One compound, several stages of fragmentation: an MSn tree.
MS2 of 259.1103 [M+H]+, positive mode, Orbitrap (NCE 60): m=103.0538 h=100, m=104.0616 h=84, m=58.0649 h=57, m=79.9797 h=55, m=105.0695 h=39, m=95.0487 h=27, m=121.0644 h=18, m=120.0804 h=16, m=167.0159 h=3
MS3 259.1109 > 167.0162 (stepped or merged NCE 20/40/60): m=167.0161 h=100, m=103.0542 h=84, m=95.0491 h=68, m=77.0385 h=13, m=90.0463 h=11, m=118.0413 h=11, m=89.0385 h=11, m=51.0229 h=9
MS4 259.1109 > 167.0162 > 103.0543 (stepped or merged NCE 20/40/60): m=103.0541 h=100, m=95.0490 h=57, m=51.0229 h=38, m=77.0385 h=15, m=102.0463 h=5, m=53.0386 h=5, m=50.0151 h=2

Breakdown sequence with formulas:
C11H19N2O3S+ -(C3H12N2O)-> C8H7O2S+ -(O2S)-> C8H7+
1. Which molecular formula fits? C11H18N2O3S
2. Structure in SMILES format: CC(O)CNC(C)c1cccc(S(N)(=O)=O)c1
